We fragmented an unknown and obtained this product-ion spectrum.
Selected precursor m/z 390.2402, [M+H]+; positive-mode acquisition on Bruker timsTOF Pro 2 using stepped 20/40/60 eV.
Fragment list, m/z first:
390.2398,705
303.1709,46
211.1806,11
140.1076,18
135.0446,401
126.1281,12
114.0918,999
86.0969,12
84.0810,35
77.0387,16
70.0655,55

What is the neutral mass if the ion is [M+H]+? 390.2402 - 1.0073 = 389.2329 Da.
Of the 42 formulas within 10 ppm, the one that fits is C21H31N3O4 (+3.8 ppm, RDBE 8).
Peak-by-peak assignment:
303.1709 C17H23N2O3+, loss of morpholine (C4H9NO)
135.0446 C8H7O2+, loss of C13H25N3O2; methylenedioxybenzyl or methoxybenzoyl
114.0918 C6H12NO+, loss of C15H20N2O3
84.0810 C5H10N+, loss of C16H22N2O4
70.0655 C4H8N+, loss of C17H24N2O4
Substructures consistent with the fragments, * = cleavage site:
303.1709 *CCN(CC(=O)NCc1ccc2c(c1)OCO2)C1CCCC1
135.0446 *Cc1ccc2c(c1)OCO2
114.0918 *CCN1CCOCC1
84.0810 *N(*)C1CCCC1
Formula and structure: C21H31N3O4; O=C(CN(CCN1CCOCC1)C1CCCC1)NCc1ccc2c(c1)OCO2
